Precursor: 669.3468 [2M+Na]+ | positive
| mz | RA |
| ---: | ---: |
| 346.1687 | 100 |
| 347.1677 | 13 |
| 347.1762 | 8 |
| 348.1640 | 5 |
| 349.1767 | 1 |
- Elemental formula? C15H25N5OS
- MS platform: Bruker timsTOF Pro 2
- Collision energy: 40 eV
- CCS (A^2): 247.0
